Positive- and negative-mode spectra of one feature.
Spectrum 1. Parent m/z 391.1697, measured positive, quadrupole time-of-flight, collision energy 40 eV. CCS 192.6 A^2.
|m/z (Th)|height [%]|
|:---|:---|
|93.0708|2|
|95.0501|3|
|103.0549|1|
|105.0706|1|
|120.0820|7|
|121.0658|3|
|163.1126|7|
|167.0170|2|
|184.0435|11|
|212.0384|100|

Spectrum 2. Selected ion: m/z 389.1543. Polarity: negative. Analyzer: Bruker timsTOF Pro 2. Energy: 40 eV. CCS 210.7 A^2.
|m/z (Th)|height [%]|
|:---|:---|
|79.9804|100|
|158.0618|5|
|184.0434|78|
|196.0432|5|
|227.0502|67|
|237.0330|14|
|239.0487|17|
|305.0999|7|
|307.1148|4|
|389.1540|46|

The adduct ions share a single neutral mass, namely 390.1624 from 391.1697 as [M+H]+, 390.1616 from 389.1543 as [M-H]-.
Based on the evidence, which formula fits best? C20H26N2O4S
Which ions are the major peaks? from the [M+H]+ precursor, 212.0384 C9H10NO3S+; 184.0435 C8H10NO2S+; 163.1126 C11H15O+; 121.0658 C8H9O+; 120.0820 C8H10N+
Annotated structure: Cc1ccc(C2CCCCCN2C(=O)c2cc(S(N)(=O)=O)cc(C)c2C)o1
